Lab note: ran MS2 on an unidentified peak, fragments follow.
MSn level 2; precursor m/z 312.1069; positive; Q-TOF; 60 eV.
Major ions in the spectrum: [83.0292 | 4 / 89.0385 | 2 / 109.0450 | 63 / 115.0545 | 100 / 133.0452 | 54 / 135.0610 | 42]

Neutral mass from [M+H]+: 312.1069 - 1.0073 = 311.0996 Da.
Elemental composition C15H18FNO3S (+1.5 ppm, RDBE 7), picked from 42 formulas within 10 ppm.
Going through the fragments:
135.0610 C9H8F+, loss of C6H11NO3S
133.0452 C9H6F+, loss of C6H13NO3S
115.0545 C9H7+, loss of C6H12FNO3S
109.0450 C7H6F+, loss of C8H13NO3S; fluorobenzyl
Explained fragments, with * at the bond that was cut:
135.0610 *C1(c2ccc(F)cc2)CC1
133.0452 *C1(c2ccc(F)cc2)CC1
115.0545 *c1ccc(C2(*)CC2)cc1
Record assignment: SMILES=O=C(NCC1CCS(=O)(=O)C1)C1(c2ccc(F)cc2)CC1; formula=C15H18FNO3S
